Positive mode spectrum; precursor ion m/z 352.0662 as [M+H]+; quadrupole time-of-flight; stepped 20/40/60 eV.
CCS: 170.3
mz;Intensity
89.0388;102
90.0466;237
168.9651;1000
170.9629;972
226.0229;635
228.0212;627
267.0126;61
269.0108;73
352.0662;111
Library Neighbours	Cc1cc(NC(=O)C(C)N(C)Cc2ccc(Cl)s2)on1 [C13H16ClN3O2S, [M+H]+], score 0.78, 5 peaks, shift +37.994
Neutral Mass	351.0582
Formula	C15H18BrN3O2
Fragments	267.0126 C11H12BrN2O+, 226.0229 C10H13BrN+, 168.9651 C7H6Br+, 90.0466 C7H6+, 89.0388 C7H5+
Smiles	Cc1cc(NC(=O)C(C)N(C)Cc2ccccc2Br)on1
Name	2-{[(2-bromophenyl)methyl](methyl)amino}-N-(3-methyl-1,2-oxazol-5-yl)propanamide
